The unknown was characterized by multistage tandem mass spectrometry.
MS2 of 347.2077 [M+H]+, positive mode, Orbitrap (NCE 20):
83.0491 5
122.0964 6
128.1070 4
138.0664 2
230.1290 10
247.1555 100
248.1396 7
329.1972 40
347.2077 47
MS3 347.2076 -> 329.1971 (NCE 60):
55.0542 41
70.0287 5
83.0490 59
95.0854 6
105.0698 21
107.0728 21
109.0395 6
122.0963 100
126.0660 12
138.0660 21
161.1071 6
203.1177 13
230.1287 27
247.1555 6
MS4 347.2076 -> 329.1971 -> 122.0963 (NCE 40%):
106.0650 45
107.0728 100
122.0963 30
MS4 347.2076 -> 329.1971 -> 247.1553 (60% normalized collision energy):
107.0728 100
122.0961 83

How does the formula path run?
C18H27N4O3+ -(H2O)-> C18H25N4O2+ -(C10H13N3O2)-> C8H12N+
C18H27N4O3+ -(H2O)-> C18H25N4O2+ -(C5H6O)-> C13H19N4O+
FORMULA	C18H26N4O3
SMILES	COc1ccnc(NCC23CC(NC(=O)C4CC4C)(C2)C(C)(C)O3)n1
